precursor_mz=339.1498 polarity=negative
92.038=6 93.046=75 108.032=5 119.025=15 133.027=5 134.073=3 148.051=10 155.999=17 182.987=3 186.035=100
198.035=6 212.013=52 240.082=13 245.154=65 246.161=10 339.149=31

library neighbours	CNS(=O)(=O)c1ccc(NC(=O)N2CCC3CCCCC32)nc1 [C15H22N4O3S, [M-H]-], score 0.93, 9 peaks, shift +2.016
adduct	[M-H]-
formula	C15H24N4O3S
name	3,3-dimethyl-N-[5-(methylsulfamoyl)pyridin-2-yl]-2-(propan-2-yl)azetidine-1-carboxamide
smiles	CNS(=O)(=O)c1ccc(NC(=O)N2CC(C)(C)C2C(C)C)nc1
instrument	Bruker timsTOF Pro 2
collision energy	40 eV
ccs	262.5
